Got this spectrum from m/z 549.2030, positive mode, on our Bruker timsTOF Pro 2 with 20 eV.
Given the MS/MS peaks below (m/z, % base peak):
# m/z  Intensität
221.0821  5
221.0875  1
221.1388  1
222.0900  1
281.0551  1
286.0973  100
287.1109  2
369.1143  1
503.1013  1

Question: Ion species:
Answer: [2M+Na]+
Question: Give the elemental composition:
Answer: C13H14FN3O2
Question: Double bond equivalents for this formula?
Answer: 8
Question: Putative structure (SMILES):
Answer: c1cc(N(C)C(=O)c2cnn(C)c2)cc(F)c1OC
